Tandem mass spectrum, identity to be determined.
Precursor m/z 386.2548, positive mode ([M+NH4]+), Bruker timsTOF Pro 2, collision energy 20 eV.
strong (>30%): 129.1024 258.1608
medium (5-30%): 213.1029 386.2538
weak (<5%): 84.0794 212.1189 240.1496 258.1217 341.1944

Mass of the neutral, [M+NH4]+ basis: 386.2548 - 18.0338 = 368.2210 Da
Formula: C21H28N4O2, -0.7 ppm, RDBE 10 (one of 38 candidates at 10 ppm).
Candidate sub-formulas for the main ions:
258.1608 C15H20N3O+, loss of C6H12N2O
213.1029 C13H13N2O+, loss of C8H19N3O
129.1024 C6H13N2O+, loss of C15H19N3O
Bond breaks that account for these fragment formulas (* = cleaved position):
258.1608 *CC(=O)Nc1nc2ccccc2n1C1CCCCC1
Structure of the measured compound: N-(1-cyclohexyl-1H-1,3-benzodiazol-2-yl)-3-[(2-methylcyclopropyl)formamido]propanamide, C21H28N4O2, C1CCCCC1n1c(NC(=O)CCNC(=O)C2CC2C)nc2ccccc21.
